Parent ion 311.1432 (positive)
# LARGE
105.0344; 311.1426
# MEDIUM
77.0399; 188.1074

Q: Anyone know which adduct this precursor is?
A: [M+H]+
Q: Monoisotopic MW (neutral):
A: 310.1351
Q: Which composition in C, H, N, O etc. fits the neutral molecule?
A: C15H22N2O3S
Q: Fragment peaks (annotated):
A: 188.1074 C12H14NO+; 105.0344 C7H5O+; 77.0399 C6H5+
Q: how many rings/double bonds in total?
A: 6
Q: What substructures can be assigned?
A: amide, sulfonamide, benzene ring, piperidine
Q: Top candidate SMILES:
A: CCCS(=O)(=O)NC1CCCN(C(=O)c2ccccc2)C1
Q: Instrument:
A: Bruker timsTOF Pro 2
Q: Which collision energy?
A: stepped 20/40/60 eV
Q: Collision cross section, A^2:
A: 169.4
